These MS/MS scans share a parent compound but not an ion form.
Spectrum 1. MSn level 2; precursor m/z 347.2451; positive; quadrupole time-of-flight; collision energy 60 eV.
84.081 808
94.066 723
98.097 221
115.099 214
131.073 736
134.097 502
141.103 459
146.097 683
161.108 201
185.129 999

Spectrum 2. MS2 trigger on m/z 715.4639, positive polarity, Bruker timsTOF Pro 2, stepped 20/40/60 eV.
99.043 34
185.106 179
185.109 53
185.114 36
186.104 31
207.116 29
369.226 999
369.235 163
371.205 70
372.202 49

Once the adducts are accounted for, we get 346.2378 from 347.2451 as [M+H]+, 346.2373 from 715.4639 as [2M+Na]+.
- What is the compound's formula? C19H30N4O2
- Can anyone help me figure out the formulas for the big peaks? from the [M+H]+ precursor, 185.129 C9H17N2O2+; 146.097 C10H12N+; 131.073 C9H9N+; 94.066 C6H8N+; 84.081 C5H10N+
- Report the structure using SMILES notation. Cc1cccc(C2CCCN2C(=O)NCCN2CCOC(C)(C)C2)n1
